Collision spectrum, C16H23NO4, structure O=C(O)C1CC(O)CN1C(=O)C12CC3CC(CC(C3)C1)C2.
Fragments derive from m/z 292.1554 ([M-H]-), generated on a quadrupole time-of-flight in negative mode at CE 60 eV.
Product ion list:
high (> 30 %): [192.139]
mid (5–30 %): [179.109; 191.144; 220.131]
low (≤ 5 %): [84.044; 87.045; 158.071]
CCS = 178.9
